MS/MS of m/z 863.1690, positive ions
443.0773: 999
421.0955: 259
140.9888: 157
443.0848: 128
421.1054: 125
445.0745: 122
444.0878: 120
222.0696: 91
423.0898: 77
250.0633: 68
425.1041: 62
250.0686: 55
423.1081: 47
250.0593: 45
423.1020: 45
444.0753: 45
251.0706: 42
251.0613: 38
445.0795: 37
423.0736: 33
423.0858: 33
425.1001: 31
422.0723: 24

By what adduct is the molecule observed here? [2M+Na]+. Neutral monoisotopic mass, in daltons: 420.0911. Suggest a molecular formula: C20H21ClN2O4S. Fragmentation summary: 250.0633 C13H13ClNO2+. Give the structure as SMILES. CS(=O)(=O)c1ccc(NC(=O)C2CCCN(C(=O)c3ccc(Cl)cc3)C2)cc1. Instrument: Bruker timsTOF Pro 2. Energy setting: stepped 20/40/60 eV. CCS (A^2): 273.6.
